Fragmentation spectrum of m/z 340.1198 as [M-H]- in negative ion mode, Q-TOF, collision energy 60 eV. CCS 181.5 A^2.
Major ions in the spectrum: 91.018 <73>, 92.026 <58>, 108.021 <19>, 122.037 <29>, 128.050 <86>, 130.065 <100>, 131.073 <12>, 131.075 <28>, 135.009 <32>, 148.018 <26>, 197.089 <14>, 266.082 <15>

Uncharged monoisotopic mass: 341.1263. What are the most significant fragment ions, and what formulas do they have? 266.082 C16H12NO3-; 131.075 C9H9N-; 130.065 C9H8N-; 128.050 C9H6N-; 122.037 C7H6O2-; 92.026 C6H4O-; 91.018 C6H3O-. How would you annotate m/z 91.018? C6H3O-. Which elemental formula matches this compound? C19H19NO5. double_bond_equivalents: 11. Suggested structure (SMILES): COc1cccc(C(=O)N2CCCc3c(C(=O)O)cccc32)c1OC.
